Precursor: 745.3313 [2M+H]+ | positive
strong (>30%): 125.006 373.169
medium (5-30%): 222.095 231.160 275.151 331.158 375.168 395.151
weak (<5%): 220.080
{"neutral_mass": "372.1620", "formula": "C19H24N4O2S", "fragments": "373.169 C19H25N4O2S+, 331.158 C17H23N4OS+, 275.151 C14H19N4O2+, 231.160 C13H19N4+, 222.095 C12H16NOS+, 125.006 C6H5OS+", "smiles": "CC(=O)N(Cc1cncnc1)C1CCCN(C(=O)c2sccc2C)CC1", "instrument": "Bruker timsTOF Pro 2", "collision_energy": "20/40/60 eV combined", "ccs": "264.9"}
